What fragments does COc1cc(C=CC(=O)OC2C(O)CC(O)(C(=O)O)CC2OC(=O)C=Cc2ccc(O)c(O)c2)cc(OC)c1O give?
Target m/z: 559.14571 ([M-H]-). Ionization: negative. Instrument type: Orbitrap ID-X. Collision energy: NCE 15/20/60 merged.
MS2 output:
m/z 59.01344 (I=4)[C2H3O2-] m/z 67.01852 (I=7)[C4H3O-] m/z 71.01344 (I=6)[C3H3O2-] m/z 93.03416 (I=47)[C6H5O-] m/z 111.00848 (I=2)[C5H3O3-] m/z 111.04480 (I=12)[C6H7O2-] m/z 133.02911 (I=2)[C8H5O2-] m/z 137.02400 (I=9)[C7H5O3-] m/z 147.04488 (I=3)[C9H7O2-] m/z 149.02400 (I=22)[C8H5O3-] m/z 155.03463 (I=6)[C7H7O4-] m/z 161.02418 (I=3)[C9H5O3-] m/z 164.04747 (I=32)[C9H8O3-] m/z 173.04517 (I=99)[C7H9O5-] m/z 191.05546 (I=3)[C7H11O6-] m/z 223.06057 (I=8)[C11H11O5-] m/z 397.11204 (I=100)[C18H21O10-] m/z 559.14288 (I=4)[C27H27O13-]
